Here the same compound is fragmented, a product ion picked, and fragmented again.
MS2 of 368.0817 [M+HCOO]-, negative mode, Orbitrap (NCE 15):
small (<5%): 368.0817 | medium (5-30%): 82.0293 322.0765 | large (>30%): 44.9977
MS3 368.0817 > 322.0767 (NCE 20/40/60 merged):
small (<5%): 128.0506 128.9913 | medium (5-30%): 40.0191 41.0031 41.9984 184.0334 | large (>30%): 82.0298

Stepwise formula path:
C16H16ClFN3O4- -(CH2O2)-> C15H14ClFN3O2-
- Formula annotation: C15H15ClFN3O2
- Resolved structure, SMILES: Cc1cc(CNC(=O)NC2CC2c2ccc(Cl)c(F)c2)no1
